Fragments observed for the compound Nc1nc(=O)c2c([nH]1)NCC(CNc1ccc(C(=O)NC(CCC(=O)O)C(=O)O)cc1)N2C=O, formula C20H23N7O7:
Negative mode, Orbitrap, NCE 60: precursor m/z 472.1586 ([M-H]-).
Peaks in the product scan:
strong (>30%): 68.025 95.036 [C3H3N4-] 102.056 [C4H8NO2-] 128.035 177.102 186.027 228.124 272.114
